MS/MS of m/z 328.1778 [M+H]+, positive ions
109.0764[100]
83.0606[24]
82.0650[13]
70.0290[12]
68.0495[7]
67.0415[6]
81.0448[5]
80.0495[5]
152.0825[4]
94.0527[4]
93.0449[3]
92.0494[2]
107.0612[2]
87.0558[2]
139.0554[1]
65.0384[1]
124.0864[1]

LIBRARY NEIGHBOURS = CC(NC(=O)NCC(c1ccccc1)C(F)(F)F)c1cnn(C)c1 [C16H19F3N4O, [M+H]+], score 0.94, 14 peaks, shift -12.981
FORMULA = C17H21N5O2
FRAGMENTS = 152.0825 C7H10N3O+, 109.0764 C6H9N2+, 94.0527 C5H6N2+, 83.0606 C4H7N2+, 81.0448 C4H5N2+, 80.0495 C5H6N+, 70.0290 C3H4NO+
SMILES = n1(C)cc(C(C)NC(=O)NCCOc2ccc(CC#N)cc2)cn1
INSTRUMENT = Bruker timsTOF Pro 2
COLLISION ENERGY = 60 eV
CCS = 170.7
